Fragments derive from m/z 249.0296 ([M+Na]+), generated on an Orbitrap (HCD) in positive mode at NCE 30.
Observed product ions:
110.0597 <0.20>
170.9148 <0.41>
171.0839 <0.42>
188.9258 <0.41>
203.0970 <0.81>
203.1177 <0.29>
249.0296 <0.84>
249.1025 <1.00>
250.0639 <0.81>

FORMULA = C9H10N2O3S
SMILES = O=C(O)Cc1csc(N2CCCC2=O)n1
